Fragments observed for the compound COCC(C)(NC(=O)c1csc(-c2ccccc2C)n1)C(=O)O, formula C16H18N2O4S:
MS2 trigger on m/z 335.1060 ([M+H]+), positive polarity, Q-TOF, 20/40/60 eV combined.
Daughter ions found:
88.077 37
116.052 46
118.066 41
130.066 56
134.020 35
140.051 65
141.058 43
142.066 33
147.028 139
173.030 42
174.038 268
201.049 133
202.033 999
220.044 44
229.080 34
257.075 136
271.091 53
289.102 824
303.081 356
335.107 156
CCS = 178.3
